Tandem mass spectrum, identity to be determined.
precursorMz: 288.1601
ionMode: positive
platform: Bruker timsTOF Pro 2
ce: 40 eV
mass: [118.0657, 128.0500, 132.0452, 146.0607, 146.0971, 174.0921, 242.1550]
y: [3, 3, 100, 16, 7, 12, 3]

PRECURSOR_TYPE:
[M+H]+
Mass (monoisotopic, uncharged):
287.1521
Precursor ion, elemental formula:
C17H22NO3+
Neutral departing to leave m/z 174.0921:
C6H10O2
What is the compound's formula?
C17H21NO3
Calculate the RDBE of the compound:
8
Functional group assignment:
carboxylic acid; amide; benzene ring
Putative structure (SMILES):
O=C(CC1(C(=O)O)CCC1)N1CCCCc2ccccc21
What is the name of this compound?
1-[2-oxo-2-(2,3,4,5-tetrahydro-1H-1-benzazepin-1-yl)ethyl]cyclobutane-1-carboxylic acid
